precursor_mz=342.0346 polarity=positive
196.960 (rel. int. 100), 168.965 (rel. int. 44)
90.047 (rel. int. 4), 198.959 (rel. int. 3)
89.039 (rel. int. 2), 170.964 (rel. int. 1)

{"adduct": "[M+H]+", "formula": "C14H16BrNO4", "rdbe": "7", "smiles": "COC(=O)C1CN(C(=O)c2ccc(Br)c(C)c2)CCO1", "instrument": "Bruker timsTOF Pro 2", "collision_energy": "40 eV", "ccs": "167.5"}
